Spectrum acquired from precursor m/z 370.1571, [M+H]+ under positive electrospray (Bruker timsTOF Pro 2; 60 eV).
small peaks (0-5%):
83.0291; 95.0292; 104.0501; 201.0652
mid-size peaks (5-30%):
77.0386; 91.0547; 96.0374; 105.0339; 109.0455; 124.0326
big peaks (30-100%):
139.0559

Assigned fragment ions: 139.0559 C8H8FO+, 105.0339 C7H5O+, 77.0386 C6H5+. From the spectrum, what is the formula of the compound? C20H20FN3O3. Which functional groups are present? amide, methoxy, benzene ring, pyrazole, aryl fluoride. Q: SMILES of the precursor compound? COc1ccc(CN(C)C(=O)c2nn(-c3ccccc3)cc2OC)cc1F.
